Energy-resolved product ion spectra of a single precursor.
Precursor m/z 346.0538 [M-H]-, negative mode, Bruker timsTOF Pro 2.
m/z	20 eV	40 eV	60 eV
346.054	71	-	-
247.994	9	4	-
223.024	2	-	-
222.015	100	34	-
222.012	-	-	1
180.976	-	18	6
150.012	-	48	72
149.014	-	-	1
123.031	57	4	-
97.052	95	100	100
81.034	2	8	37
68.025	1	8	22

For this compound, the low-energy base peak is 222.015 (C11H9ClNS-) and the high-energy base peak is 97.052 (C3H5N4-).
- Can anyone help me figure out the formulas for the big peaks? 222.015 C11H9ClNS-; 123.031 C4H3N4O-; 97.052 C3H5N4-; 68.025 C2H2N3-
- What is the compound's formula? C15H14ClN5OS
- Structure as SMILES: O=C(Cc1csc(Cc2cccc(Cl)c2)n1)NCc1nnc[nH]1
